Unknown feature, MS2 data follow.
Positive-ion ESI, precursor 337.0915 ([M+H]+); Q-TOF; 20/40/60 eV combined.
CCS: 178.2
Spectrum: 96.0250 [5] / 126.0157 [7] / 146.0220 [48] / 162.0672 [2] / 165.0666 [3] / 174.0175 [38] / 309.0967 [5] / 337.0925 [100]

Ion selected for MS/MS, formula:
C15H12F3N4O2+
Peak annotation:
309.0967 C14H12F3N4O+; 174.0175 C7H3F3NO+; 146.0220 C6H3F3N+
Neutral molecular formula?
C15H11F3N4O2
Connectivity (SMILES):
N(C(=O)c1ccc(C(F)(F)F)nc1)c1cc(-c2ccco2)nn1C
